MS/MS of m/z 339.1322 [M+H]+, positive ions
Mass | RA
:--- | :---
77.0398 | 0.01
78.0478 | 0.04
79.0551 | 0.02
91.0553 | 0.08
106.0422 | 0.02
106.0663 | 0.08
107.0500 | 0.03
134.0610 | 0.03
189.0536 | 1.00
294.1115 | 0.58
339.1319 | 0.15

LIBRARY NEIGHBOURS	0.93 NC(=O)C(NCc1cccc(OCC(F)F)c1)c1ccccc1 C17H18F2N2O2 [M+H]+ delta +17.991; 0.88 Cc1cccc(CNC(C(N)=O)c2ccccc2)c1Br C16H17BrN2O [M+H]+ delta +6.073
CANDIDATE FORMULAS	C13H23ClN2O6 (+1.4 ppm), C17H17F3N2O2 (+2.1 ppm), C19H18N2O4 (-5.1 ppm), C14H24ClFN2O2S (+5.4 ppm); 72 CHNOPSFCl formulas within 10 ppm
FORMULA	C17H17F3N2O2
SMILES	NC(=O)C(NCc1cccc(OCC(F)(F)F)c1)c1ccccc1
INSTRUMENT	Bruker timsTOF Pro 2
COLLISION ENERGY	stepped 20/40/60 eV
CCS	177.2
